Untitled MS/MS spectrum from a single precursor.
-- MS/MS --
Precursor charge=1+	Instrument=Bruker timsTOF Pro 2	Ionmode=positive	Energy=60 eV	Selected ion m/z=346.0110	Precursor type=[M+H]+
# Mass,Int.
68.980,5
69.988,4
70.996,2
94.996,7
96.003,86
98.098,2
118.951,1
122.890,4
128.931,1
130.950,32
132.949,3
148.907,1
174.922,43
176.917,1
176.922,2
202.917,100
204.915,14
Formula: C13H16BrNO3S
Smiles: Cc1cc(C(=O)N2CC(C(=O)O)CCC2C)c(Br)s1
